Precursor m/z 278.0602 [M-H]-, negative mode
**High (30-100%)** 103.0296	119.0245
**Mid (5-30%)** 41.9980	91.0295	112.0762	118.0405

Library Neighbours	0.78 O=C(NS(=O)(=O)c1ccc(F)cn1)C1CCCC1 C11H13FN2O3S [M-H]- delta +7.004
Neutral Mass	279.0678
Candidate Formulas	C12H13N3O3S (-1.0 ppm), C9H17ClF3NOS (+1.2 ppm), C8H16ClF2NO5 (-3.7 ppm); 21 CHNOPSFCl formulas within 5 ppm
Formula	C12H13N3O3S
Diagnostic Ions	41.9980 = cyanate
Smiles	N#Cc1cncc(S(=O)(=O)NC(=O)C2CCCC2)c1
Instrument	Orbitrap ID-X
Collision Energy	60% (normalized)
